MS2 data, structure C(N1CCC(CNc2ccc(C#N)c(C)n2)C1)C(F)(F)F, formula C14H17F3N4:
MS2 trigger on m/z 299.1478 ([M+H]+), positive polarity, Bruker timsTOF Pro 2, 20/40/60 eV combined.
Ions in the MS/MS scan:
Mz 83.0109 Int 3 <C2H2F3+>
Mz 90.0345 Int 5 <C6H4N+>
Mz 92.0311 Int 3 <C3H4F2N+>
Mz 110.0216 Int 8 <C3H3F3N+>
Mz 112.0373 Int 8 <C3H5F3N+>
Mz 117.0452 Int 15 <C7H5N2+>
Mz 119.0607 Int 4 <C7H7N2+>
Mz 138.0531 Int 6 <C5H7F3N+>
Mz 146.0716 Int 33 <C8H8N3+>
Mz 164.0684 Int 4 <C7H9F3N+>
Mz 166.0842 Int 20 <C7H11F3N+>
Mz 188.1187 Int 2 <C11H14N3+>
Mz 200.1189 Int 5 <C12H14N3+>
Mz 299.1486 Int 100 <C14H18F3N4+>
